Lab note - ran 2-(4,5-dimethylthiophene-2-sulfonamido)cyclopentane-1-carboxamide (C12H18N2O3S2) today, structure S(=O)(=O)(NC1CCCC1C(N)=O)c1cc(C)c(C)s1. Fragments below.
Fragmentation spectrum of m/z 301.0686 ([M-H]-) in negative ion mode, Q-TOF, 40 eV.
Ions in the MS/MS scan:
strong (>30%): 111.0273 [C6H7S-] 189.9996 [C6H8NO2S2-]
medium (5-30%): 77.9649 [NO2S-] 127.0883 [C6H11N2O-] 174.9890 [C6H7O2S2-]
weak (<5%): 96.0032 [C5H4S-]
CCS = 170.3
